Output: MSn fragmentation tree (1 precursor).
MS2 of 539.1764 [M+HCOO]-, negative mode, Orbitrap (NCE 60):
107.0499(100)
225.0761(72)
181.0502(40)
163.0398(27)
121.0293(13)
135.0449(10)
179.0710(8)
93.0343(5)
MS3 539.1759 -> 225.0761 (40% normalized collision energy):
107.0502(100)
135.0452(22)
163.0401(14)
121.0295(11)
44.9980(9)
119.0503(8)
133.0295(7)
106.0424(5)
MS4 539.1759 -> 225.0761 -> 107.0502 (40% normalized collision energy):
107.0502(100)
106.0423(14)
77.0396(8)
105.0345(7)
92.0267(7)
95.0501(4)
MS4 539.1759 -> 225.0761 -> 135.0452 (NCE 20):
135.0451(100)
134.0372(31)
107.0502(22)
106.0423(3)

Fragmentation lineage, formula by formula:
C25H31O13- -(C14H18O8)-> C11H13O5- -(C4H6O4)-> C7H7O-
C25H31O13- -(C14H18O8)-> C11H13O5- -(C3H6O3)-> C8H7O2-
Question: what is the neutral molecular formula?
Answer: C24H30O11
Question: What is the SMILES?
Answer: CC(O)C(O)(Cc1ccc(O)cc1)C(=O)OCc1ccc(OC2OC(CO)C(O)C(O)C2O)cc1
Question: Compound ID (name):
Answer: challenge-204
